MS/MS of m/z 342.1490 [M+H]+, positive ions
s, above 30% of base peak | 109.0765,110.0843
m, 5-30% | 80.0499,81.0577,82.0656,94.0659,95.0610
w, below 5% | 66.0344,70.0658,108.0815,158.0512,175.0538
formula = C15H23N3O4S
fragments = 110.0843 C6H10N2+, 109.0765 C6H9N2+, 94.0659 C6H8N+
groups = ester, methoxy, sulfonamide, pyrazole
smiles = COC(=O)C1(N(C2CC2)S(=O)(=O)c2c(C)nn(C)c2C)CCC1
name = methyl 1-(N-cyclopropyl-1,3,5-trimethyl-1H-pyrazole-4-sulfonamido)cyclobutane-1-carboxylate
instrument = Bruker timsTOF Pro 2
collision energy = 60 eV
ccs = 174.1
